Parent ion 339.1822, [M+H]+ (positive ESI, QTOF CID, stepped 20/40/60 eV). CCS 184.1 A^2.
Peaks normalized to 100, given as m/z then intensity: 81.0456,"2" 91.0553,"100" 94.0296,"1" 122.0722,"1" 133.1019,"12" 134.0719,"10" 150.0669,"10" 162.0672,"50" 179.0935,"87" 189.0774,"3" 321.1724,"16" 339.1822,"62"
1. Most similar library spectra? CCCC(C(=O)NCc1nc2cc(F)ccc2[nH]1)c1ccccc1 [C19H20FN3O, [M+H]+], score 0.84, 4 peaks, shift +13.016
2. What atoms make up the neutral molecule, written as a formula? C19H22N4O2
3. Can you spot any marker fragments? 91.0553 = benzyl/tropylium
4. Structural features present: amide; benzene ring; furan
5. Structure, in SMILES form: CCCC(C(=O)NCCc1nnc(-c2ccco2)[nH]1)c1ccccc1
